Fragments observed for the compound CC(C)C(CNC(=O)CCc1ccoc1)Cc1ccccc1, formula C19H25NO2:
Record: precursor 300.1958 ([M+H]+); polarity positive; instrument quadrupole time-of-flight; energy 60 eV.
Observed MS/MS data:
65.039 = 5.2 <C5H5+>
77.039 = 5.7 <C6H5+>
79.055 = 5.2 <C6H7+>
81.034 = 16.1 <C5H5O+>
91.055 = 100.0 <C7H7+>
95.050 = 4.8 <C6H7O+>
105.070 = 14.3 <C8H9+>
